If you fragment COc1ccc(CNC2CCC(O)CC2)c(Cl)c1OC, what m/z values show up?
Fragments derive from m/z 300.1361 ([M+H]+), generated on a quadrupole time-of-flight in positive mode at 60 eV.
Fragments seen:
strong (>30%): 141.011 [C7H6ClO+] 135.045 [C8H7O2+] 107.049 [C7H7O+] 105.034 [C7H5O+] 77.039 [C6H5+]
medium (5-30%): 185.036 [C9H10ClO2+] 170.012 [C8H7ClO2+] 169.005 [C8H6ClO2+] 140.002 [C7H5ClO+] 138.994 [C7H4ClO+] 133.029 [C8H5O2+] 125.015 [C7H6Cl+] 124.007 [C7H5Cl+] 104.026 89.039 [C7H5+] 79.054 [C6H7+] 78.046 [C6H6+]
weak (<5%): 91.055 [C7H7+]
